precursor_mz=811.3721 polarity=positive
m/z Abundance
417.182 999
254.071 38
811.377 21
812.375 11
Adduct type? [2M+Na]+. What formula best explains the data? C21H23FN6O. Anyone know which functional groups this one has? urea, benzene ring, piperidine, pyrazole, pyrimidine, aryl fluoride. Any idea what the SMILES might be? Cn1ccc(C(NC(=O)N2CCC(c3ccncn3)CC2)c2ccc(F)cc2)n1. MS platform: Bruker timsTOF Pro 2. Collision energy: stepped 20/40/60 eV. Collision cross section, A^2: 285.0.
